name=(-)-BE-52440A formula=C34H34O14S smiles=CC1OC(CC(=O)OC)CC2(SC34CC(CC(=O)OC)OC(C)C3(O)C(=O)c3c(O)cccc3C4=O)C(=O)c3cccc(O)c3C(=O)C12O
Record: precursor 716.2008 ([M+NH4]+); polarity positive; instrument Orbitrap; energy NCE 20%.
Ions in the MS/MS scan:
ions <- data.frame(productMz = c(315.087, 333.097, 283.061, 349.074, 289.071, 305.049, 301.071, 297.076),
  intensity = c(999, 517, 352, 348, 149, 138, 129, 125))
